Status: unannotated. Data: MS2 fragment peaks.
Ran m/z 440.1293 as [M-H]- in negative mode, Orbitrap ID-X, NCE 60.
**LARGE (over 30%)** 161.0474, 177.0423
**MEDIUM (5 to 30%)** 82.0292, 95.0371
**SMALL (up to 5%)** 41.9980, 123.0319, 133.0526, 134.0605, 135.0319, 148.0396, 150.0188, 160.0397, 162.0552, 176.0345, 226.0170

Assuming [M-H]-, subtracting the adduct gives 440.1293 + 1.0073 = 441.1366 Da for the neutral.
Accurate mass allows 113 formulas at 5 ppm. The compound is C22H23N3O5S (+1.7 ppm, 13 rings plus double bonds).
Diagnostic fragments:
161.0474 C9H7NO2-, loss of C13H15N2O3S
133.0526 C8H7NO-, loss of C14H15N2O4S
95.0371 C5H5NO-, loss of C17H17N2O4S
82.0292 C4H4NO-, loss of C18H18N2O4S
Compound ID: 7-{[2-(2,3-DIHYDRO-1H-INDOLE-1-CARBONYL)PYRROLIDIN-1-YL]SULFONYL}-6-METHYL-3,4-DIHYDRO-2H-1,4-BENZOXAZIN-3-ONE; molecular formula C22H23N3O5S; SMILES Cc1cc2c(cc1S(=O)(=O)N1CCCC1C(=O)N1CCc3ccccc31)OCC(=O)N2
Stereo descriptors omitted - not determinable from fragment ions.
